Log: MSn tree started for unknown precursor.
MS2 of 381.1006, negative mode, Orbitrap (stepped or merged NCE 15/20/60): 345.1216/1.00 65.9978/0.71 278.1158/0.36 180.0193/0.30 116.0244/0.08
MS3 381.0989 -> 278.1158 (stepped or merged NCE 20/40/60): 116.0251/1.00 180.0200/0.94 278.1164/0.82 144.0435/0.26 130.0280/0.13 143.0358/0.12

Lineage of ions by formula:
C16H19Cl2N6O- -(C3H2ClNO)-> C13H17ClN5-
adduct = [M+Cl]-
formula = C16H19ClN6O
smiles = CC1CCN(C(=O)CC#N)CC1N(C)c1nc(Cl)nc2[nH]ccc12
